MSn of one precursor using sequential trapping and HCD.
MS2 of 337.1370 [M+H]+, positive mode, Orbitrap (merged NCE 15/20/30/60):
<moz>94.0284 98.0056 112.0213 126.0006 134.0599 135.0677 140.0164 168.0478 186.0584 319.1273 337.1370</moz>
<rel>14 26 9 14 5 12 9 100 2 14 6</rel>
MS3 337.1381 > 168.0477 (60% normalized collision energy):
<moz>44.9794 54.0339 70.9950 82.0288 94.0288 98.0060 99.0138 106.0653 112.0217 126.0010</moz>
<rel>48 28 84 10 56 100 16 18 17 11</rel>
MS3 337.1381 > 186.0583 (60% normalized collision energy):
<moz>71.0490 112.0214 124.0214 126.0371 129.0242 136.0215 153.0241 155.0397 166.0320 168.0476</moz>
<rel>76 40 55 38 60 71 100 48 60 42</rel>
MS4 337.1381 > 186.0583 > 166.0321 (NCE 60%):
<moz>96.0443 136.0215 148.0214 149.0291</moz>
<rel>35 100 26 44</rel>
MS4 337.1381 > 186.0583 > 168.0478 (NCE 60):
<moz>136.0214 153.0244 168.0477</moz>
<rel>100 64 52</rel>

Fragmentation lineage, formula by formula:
C17H22FN2O2S+ -(C9H12FNO)-> C8H10NOS+
Based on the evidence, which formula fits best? C17H21FN2O2S
Structure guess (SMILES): CC(O)(CNCc1cnc(C2CCCO2)s1)c1ccc(F)cc1
